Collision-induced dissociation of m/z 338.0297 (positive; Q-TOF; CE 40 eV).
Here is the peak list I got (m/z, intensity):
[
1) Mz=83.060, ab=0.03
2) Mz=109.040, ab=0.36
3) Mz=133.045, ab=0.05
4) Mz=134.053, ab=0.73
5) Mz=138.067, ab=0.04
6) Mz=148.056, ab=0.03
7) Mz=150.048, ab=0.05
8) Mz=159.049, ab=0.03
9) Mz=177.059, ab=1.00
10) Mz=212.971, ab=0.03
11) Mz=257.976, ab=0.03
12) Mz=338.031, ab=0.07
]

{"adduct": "[M+H]+", "formula": "C14H13BrFN3O", "smiles": "Cn1nccc1C(=O)N1CCc2c(Br)ccc(F)c2C1"}
